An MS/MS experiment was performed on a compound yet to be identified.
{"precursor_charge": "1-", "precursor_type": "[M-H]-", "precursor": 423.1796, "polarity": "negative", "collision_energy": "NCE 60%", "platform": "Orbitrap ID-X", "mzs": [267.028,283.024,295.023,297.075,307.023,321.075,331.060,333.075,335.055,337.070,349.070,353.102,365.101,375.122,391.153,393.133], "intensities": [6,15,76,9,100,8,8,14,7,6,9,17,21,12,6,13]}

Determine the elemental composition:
C25H28O6
Chemical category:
Organoheterocyclic compounds > Benzopyrans > 1-benzopyrans
Annotation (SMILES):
COc1cc2oc3cc(O)c(OC)c(CC=C(C)C)c3c(=O)c2c(O)c1CC=C(C)C
What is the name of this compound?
beta-Mangostin
Usual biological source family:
Clusiaceae
